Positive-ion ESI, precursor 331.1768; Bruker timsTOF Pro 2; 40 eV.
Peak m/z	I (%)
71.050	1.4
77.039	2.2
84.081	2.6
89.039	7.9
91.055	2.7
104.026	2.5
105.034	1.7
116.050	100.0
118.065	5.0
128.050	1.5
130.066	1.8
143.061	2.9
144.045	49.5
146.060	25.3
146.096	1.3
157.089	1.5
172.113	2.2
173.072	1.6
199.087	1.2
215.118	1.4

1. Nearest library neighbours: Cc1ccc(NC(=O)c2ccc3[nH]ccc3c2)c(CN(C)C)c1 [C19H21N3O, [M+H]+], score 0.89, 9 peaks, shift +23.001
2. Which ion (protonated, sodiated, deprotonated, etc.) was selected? [M+H]+
3. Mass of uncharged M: 330.1692
4. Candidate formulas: C17H22N4O3 (+1.0 ppm), C12H25F3N4OS (-1.8 ppm), C14H26ClF3N2O (+2.9 ppm), C14H29ClF2N2S (-3.9 ppm), C10H27FN6OS2 (+7.1 ppm); 41 CHNOPSFCl formulas within 10 ppm
5. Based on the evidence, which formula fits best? C17H22N4O3
6. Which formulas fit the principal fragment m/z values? 146.060 C9H8NO+; 144.045 C9H6NO+; 118.065 C8H8N+; 116.050 C8H6N+; 89.039 C7H5+
7. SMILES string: C(=O)(c1ccccc1-n1ccnn1)N1CC(COC)OC(C)(C)C1
